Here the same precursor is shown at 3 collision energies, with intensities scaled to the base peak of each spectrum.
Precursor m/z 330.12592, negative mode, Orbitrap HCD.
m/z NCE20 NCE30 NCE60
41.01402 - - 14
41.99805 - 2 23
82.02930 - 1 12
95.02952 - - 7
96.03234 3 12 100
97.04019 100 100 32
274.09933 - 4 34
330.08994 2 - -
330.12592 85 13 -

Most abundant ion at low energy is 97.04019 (C4H5N2O-); at high energy it is 96.03234 (C4H4N2O-).
- Selected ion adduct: [M-H]-
- Main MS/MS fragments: 274.09933 C14H13FN3O2-, 97.04019 C4H5N2O-, 96.03234 C4H4N2O-, 82.02930 C4H4NO-, 41.99805 CNO-
- Composition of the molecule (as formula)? C17H18FN3O3
- Candidate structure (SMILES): Cc1cc(NC(=O)C2CCN(C(=O)c3ccccc3F)CC2)no1
